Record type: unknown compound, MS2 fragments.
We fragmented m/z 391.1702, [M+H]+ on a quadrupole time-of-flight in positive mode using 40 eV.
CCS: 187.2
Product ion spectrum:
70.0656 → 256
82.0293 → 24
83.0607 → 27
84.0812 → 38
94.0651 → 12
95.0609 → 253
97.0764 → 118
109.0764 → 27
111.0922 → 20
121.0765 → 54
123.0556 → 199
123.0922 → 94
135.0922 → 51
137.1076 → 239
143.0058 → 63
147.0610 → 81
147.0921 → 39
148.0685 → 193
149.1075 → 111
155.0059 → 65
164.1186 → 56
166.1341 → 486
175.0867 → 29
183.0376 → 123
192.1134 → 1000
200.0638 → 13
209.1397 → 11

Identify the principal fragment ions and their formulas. 192.1134 C10H14N3O+; 166.1341 C9H16N3+; 70.0656 C4H8N+. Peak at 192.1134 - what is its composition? C10H14N3O+. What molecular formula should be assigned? C20H24ClFN4O. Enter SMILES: Cn1nccc1C1CCCN(C(=O)NCC2(c3ccc(F)cc3Cl)CC2)C1.
